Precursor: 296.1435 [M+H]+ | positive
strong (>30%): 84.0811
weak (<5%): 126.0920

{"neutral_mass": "295.1354", "formula": "C14H21N3O2S", "fragments": "84.0811 C5H10N+", "diagnostic_ions": "84.0811 = tetrahydropyridinium (piperidine type)", "smiles": "C1CCCC(C(=O)NCc2ncc(CC)s2)N1C(C)=O", "name": "1-acetyl-N-[(5-ethyl-1,3-thiazol-2-yl)methyl]piperidine-2-carboxamide", "instrument": "Bruker timsTOF Pro 2", "collision_energy": "60 eV", "ccs": "165.3"}
